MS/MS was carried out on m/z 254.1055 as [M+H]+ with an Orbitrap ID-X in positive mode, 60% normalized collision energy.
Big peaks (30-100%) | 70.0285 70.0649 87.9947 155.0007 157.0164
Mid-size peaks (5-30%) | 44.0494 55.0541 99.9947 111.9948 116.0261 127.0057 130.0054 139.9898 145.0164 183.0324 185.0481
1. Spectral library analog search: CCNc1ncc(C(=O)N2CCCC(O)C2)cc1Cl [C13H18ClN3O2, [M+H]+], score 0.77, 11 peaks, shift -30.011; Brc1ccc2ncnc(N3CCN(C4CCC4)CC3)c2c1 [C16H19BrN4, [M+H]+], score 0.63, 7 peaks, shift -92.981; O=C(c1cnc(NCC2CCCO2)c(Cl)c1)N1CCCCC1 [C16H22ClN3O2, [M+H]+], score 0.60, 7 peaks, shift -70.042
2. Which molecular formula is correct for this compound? C12H16ClN3O
3. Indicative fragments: 70.0649 = pyrrolinium (proline/pyrrolidine immonium)
4. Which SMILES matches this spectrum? CCNc1ncc(C(=O)N2CCCC2)cc1Cl
